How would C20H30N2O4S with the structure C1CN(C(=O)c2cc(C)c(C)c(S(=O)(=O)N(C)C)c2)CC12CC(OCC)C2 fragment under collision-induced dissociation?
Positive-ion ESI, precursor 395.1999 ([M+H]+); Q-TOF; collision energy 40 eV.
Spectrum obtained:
93.070  6 C7H9+
131.049  12 C9H7O+
133.065  22 C9H9O+
166.008  5 C8H6O2S+
167.016  6 C8H7O2S+
177.091  6
186.128  8 C13H16N+
195.012  18 C9H7O3S+
197.027  21 C9H9O3S+
199.100  7
214.123  31 C14H16NO+
240.069  100 C11H14NO3S+
240.139  7 C16H18NO+
241.145  6
242.067  8
395.200  5 C20H31N2O4S+
Collision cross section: 204.6
